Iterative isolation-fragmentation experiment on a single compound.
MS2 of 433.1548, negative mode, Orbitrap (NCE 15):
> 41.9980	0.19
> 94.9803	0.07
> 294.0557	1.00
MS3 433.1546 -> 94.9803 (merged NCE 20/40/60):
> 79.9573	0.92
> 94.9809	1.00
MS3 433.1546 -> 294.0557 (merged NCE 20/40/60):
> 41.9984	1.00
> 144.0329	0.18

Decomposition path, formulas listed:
C20H25N4O5S- -(C8H13NO)-> C12H12N3O4S-
- Precursor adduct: [M-H]-
- Anyone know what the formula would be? C20H26N4O5S
- Annotated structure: CC1CCC(NC(=O)c2nnc(-c3ccc(S(=O)(=O)N4CCOCC4)cc3)o2)CC1
- What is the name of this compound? N-(4-METHYLCYCLOHEXYL)-5-[4-(MORPHOLINE-4-SULFONYL)PHENYL]-1,3,4-OXADIAZOLE-2-CARBOXAMIDE
